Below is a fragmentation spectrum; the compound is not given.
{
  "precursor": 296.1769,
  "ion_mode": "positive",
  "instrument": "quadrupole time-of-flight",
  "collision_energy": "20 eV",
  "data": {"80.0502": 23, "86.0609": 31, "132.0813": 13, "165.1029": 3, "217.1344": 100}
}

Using [M+H]+, the arithmetic 296.1769 - 1.0073 gives 295.1696 Da for M.
Exam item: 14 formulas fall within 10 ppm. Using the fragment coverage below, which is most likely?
C15H22FN3O2 +0.1 ppm, 100%
C16H26NO2P -1.7 ppm, 100%
C8H22FN9S -2.3 ppm, 100%
C18H21N3O +3.9 ppm, 100%
C11H18FN9 +9.2 ppm, 100%
The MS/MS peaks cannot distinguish C18H21N3O from C11H18FN9. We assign C18H21N3O (+3.9 ppm error, RDBE 10).
Diagnostic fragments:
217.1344 C13H17N2O+, loss of C5H5N
165.1029 C9H13N2O+, loss of C9H9N
132.0813 C9H10N+, loss of C9H12N2O
86.0609 C4H8NO+, loss of C14H14N2
80.0502 C5H6N+, loss of C13H16N2O
Substructure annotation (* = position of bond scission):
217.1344 *N1CCOCC1Cc1c[nH]c2ccccc12
165.1029 *C1COCCN1Cc1cc[nH]c1
132.0813 *Cc1c[nH]c2ccccc12
86.0609 *C1COCCN1*
Assigned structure c1ccc2c(CC3COCCN3Cc3cc[nH]c3)c[nH]c2c1; molecular formula C18H21N3O.
